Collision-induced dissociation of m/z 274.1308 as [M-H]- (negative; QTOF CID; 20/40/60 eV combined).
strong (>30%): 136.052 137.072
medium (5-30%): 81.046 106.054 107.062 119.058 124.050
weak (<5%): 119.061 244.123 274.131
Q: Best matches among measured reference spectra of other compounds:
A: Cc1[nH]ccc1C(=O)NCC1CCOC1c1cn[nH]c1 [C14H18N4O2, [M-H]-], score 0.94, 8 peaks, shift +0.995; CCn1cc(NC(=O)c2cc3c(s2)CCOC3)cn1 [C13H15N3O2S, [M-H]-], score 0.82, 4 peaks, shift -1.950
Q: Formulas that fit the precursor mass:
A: C13H17N5O2 (-0.5 ppm), C8H17F4N5O (+4.2 ppm), C11H22N3O3P (-6.5 ppm); 13 CHNOPSFCl formulas within 10 ppm
Q: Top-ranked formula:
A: C13H17N5O2
Q: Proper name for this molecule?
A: 5-methyl-N-{[(2S,3R)-2-(1H-pyrazol-4-yl)oxolan-3-yl]methyl}-1H-pyrazole-4-carboxamide
Q: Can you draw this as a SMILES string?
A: C1(CNC(=O)c2cn[nH]c2C)CCOC1c1cn[nH]c1
